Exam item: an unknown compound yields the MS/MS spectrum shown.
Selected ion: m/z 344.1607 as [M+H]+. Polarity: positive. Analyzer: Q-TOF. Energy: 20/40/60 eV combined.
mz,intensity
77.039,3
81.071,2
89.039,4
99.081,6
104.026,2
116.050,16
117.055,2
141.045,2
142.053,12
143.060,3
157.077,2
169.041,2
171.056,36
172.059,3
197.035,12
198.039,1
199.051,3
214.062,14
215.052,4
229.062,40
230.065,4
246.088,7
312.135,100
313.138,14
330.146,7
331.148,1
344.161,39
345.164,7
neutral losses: CH4O (methanol) to 312.135
formula: C18H21N3O4
smiles: C1(C(C)NC(=O)c2cc(C(=O)OC)nn2-c2ccccc2)CCCO1
